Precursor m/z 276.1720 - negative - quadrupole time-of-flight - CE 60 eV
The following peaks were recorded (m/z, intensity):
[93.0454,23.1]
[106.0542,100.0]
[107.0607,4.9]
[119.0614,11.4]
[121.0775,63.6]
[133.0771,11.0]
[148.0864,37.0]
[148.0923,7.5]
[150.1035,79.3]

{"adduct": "[M-H]-", "neutral_mass": "277.1790", "fragments": "150.1035 C8H12N3-; 133.0771 C8H9N2-; 121.0775 C7H9N2-; 119.0614 C7H7N2-; 106.0542 C6H6N2-; 93.0454 C5H5N2-", "formula": "C15H23N3O2", "smiles": "CC1OCCCC1C(=O)N1CCC(c2ncc[nH]2)CC1"}
